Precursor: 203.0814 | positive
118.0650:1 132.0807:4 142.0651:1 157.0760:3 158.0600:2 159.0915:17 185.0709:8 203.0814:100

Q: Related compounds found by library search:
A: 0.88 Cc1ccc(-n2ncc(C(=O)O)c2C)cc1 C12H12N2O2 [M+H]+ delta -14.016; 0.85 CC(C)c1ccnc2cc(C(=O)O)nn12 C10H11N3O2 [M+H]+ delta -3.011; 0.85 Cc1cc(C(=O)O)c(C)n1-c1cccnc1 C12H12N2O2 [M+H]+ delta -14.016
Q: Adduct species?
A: [M+H]+
Q: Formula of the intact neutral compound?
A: C11H10N2O2
Q: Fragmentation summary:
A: 185.0709 C11H9N2O+, 159.0915 C10H11N2+
Q: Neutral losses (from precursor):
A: H2O (water) to 185.0709, CO2 (carbon dioxide) to 159.0915
Q: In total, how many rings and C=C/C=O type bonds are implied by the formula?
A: 8
Q: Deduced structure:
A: Cc1ccccc1-n1cc(C(=O)O)cn1
Q: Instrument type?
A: Orbitrap ID-X
Q: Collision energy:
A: NCE 20
